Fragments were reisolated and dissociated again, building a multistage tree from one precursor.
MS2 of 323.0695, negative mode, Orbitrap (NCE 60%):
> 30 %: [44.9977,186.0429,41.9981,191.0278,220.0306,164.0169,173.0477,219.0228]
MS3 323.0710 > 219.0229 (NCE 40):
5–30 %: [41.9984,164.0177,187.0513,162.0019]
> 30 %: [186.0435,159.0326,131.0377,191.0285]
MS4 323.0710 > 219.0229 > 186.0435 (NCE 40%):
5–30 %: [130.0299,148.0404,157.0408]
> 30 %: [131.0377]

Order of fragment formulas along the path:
C14H15N2O5S- -(C4H8O3)-> C10H7N2O2S- -(HS)-> C10H6N2O2-
Q: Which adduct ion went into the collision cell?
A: [M+HCOO]-
Q: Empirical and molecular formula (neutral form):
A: C13H14N2O3S
Q: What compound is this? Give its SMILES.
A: CC1(O)CN(C(=O)c2ccc3c(c2)NC(=O)CS3)C1
